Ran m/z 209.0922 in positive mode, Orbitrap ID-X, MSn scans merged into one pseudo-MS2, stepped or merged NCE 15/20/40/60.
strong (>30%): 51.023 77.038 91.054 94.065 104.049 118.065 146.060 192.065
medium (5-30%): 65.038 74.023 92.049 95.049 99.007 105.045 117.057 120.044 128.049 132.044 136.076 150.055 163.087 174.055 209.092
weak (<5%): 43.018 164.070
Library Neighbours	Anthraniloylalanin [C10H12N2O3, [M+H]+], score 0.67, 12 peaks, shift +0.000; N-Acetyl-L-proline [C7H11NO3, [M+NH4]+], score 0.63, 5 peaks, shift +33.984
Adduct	[M+H]+
Formula	C10H12N2O3
Fragments	192.065 C10H10NO3+; 174.055 C10H8NO2+; 146.060 C9H8NO+; 118.065 C8H8N+; 104.049 C7H6N+; 94.065 C6H8N+; 91.054 C7H7+; 77.038 C6H5+
Class	Carbonyl compounds
Np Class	Amino acids and Peptides / Small peptides
Name	kynurenine
Smiles	Nc1ccccc1C(=O)CC(N)C(=O)O
Reported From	Homo sapiens
